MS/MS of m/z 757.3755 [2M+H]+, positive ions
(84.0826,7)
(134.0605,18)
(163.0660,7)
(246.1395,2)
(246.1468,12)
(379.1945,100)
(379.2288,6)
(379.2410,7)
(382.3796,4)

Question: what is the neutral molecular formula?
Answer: C22H23FN4O
Question: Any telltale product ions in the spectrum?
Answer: 84.0826 = tetrahydropyridinium (piperidine type)
Question: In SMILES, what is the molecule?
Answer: Cc1ccc(CC(=O)N2CCCCC2c2ncc(-c3cccc(F)c3)[nH]2)cn1
Question: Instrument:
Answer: Bruker timsTOF Pro 2
Question: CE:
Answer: 20/40/60 eV combined
Question: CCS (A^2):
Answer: 260.6
